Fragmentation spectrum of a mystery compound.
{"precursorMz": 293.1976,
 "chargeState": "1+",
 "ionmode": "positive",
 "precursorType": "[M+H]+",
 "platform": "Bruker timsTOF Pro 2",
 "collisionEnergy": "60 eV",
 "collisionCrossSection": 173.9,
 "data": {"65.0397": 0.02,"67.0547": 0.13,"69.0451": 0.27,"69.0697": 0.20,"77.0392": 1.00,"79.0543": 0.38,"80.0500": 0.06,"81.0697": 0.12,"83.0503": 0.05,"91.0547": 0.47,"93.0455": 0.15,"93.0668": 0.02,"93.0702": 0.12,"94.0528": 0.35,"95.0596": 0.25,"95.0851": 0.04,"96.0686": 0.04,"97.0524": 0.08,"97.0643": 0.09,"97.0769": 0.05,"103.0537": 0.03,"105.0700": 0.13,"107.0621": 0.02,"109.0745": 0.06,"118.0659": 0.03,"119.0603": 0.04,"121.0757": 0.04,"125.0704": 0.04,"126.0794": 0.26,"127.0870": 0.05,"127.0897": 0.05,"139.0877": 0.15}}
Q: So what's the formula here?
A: C15H24N4O2
Q: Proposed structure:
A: CC1(C)CC2(CO1)CC(NC1COCC1n1ccnn1)C2
